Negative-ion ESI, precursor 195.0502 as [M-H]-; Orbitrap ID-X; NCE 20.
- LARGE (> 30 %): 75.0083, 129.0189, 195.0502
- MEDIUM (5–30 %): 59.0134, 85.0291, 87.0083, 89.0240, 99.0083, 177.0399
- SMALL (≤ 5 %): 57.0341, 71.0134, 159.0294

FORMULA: C6H12O7
SMILES: O=C(O)C(O)C(O)C(O)C(O)CO
NAME: gluconic acid
REPORTED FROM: Escherichia coli, Arabidopsis thaliana and others
